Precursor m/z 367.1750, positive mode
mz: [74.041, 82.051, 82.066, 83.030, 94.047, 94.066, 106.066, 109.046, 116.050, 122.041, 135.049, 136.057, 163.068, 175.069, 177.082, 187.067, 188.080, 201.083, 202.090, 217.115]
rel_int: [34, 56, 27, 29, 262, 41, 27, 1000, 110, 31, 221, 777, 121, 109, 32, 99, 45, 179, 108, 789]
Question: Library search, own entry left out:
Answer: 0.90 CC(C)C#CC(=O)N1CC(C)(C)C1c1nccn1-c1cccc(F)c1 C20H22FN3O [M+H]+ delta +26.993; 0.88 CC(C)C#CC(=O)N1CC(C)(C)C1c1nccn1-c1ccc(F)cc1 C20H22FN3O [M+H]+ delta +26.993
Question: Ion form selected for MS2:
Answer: [M+H]+
Question: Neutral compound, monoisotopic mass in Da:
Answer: 366.1667
Question: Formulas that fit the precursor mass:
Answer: C13H19FN10O2 (+0.2 ppm), C18H21F3N4O (+2.7 ppm), C14H28Cl2N6O (-6.7 ppm), C15H27F5O2S (+6.9 ppm); 67 CHNOPSFCl formulas within 10 ppm
Question: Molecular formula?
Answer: C18H21F3N4O
Question: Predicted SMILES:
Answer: CC1(C)CN(CC(=O)NCC(F)F)C1c1nccn1-c1ccc(F)cc1
Question: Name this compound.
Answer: N-(2,2-difluoroethyl)-2-{2-[1-(4-fluorophenyl)-1H-imidazol-2-yl]-3,3-dimethylazetidin-1-yl}acetamide
Question: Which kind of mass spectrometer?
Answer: Bruker timsTOF Pro 2
Question: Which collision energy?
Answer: 60 eV
Question: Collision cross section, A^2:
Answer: 181.8
